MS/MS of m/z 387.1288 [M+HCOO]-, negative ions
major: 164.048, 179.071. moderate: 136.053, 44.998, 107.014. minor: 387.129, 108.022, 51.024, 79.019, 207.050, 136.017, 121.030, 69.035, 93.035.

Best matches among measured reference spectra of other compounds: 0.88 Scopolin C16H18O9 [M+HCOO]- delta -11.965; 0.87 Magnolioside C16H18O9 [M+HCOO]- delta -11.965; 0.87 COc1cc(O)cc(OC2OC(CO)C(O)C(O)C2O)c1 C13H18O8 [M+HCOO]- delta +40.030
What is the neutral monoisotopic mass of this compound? 342.1315
Suggest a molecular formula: C16H22O8
Q: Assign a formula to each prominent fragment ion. 179.071 C10H11O3-; 164.048 C9H8O3-; 136.053 C8H8O2-; 107.014 C6H3O2-; 44.998 CHO2-
Which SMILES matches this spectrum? CCC(=O)c1ccc(OC2OC(CO)C(O)C(O)C2O)c(OC)c1
What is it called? Praeroside
Which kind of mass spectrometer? Orbitrap ID-X, MSn scans merged into one pseudo-MS2
Which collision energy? NCE 15/20/40/60 merged
